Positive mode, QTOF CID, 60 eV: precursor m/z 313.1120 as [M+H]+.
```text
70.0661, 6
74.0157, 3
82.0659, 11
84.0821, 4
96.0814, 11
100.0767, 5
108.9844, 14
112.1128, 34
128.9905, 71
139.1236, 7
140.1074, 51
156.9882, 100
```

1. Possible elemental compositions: C15H18ClFN2O2 (+2.1 ppm), C8H20N6O3S2 (+2.9 ppm), C7H16F4N4O5 (-3.1 ppm); 47 CHNOPSFCl formulas within 10 ppm
2. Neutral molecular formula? C15H18ClFN2O2
3. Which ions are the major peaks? 140.1074 C8H14NO+; 128.9905 C6H3ClF+; 112.1128 C7H14N+
4. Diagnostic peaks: 84.0821 = tetrahydropyridinium (piperidine type)
5. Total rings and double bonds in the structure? 7
6. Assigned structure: CC(CNC(=O)c1cccc(F)c1Cl)N1CCCCC1=O
7. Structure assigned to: 2-chloro-3-fluoro-N-[2-(2-oxopiperidin-1-yl)propyl]benzamide
